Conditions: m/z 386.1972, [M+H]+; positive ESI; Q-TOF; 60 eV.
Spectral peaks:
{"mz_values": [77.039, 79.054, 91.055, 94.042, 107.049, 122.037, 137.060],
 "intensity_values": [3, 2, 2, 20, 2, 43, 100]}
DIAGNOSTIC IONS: 107.049 = hydroxybenzyl; 91.055 = benzyl/tropylium; 77.039 = phenyl
FORMULA: C22H27NO5
NAME: N-{[4-(cyclopentyloxy)-3-methoxyphenyl]methyl}-3,5-dimethoxybenzamide
SMILES: c1c(CNC(=O)c2cc(OC)cc(OC)c2)ccc(OC2CCCC2)c1OC
